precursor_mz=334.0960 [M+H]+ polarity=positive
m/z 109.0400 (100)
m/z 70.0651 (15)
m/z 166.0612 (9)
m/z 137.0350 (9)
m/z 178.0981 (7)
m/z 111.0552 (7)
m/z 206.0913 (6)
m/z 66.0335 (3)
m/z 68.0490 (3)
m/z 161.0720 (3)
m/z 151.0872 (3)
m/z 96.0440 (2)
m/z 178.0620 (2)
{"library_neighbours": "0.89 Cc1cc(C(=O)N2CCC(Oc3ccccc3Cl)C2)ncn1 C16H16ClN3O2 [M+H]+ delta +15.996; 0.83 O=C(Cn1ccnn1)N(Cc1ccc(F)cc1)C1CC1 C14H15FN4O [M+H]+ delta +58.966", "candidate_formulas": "C10H19F3N3O2PS (-0.1 ppm), C15H8FN9 (+0.2 ppm), C16H16ClN3O3 (+2.1 ppm); 76 CHNOPSFCl formulas within 10 ppm", "formula": "C16H16ClN3O3", "smiles": "Cc1cc(C(=O)N2CCC(Oc3cccc(Cl)c3)C2)nc(O)n1", "instrument": "Bruker timsTOF Pro 2", "collision_energy": "40 eV", "ccs": "175.1"}
